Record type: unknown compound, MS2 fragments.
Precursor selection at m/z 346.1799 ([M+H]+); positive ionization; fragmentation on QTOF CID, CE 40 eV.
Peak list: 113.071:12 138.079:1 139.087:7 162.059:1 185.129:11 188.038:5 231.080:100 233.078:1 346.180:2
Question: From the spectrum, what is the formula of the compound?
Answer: C15H27N3O4S
Question: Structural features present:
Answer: tertiary amine; urea; morpholine; pyrrolidine
Question: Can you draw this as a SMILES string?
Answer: CC1(C)COCCN1CCNC(=O)N1CC2CCS(=O)(=O)C2C1
